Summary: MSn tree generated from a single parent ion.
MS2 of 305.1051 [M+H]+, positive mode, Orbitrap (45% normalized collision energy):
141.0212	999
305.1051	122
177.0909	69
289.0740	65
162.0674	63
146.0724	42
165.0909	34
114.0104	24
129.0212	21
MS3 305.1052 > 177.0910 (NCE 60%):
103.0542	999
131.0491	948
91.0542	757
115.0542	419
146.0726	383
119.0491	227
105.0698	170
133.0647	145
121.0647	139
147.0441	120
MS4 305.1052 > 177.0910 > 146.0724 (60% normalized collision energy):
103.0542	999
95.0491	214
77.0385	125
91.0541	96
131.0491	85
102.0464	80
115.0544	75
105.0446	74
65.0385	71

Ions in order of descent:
C16H18ClN2O2+ -(C5H5ClN2)-> C11H13O2+ -(CH3O)-> C10H10O+
{"formula": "C16H17ClN2O2", "name": "2-(3-chloropyridin-4-yl)-6,7-dimethoxy-1,2,3,4-tetrahydroisoquinoline", "smiles": "c12cc(OC)c(OC)cc1CN(c1ccncc1Cl)CC2"}
